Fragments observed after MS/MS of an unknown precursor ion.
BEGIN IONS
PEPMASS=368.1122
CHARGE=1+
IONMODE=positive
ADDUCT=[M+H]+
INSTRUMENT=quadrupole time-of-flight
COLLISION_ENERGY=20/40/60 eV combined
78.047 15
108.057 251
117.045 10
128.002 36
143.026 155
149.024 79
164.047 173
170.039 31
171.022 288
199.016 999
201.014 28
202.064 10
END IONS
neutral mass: 367.1047
formula: C15H18ClN5O4
rdbe: 9
groups: carboxylic acid; amide; methoxy; benzene ring; aryl chloride
smiles: COc1ccc(C(NC(=O)c2nnn(C(C)(C)C)n2)C(=O)O)cc1Cl
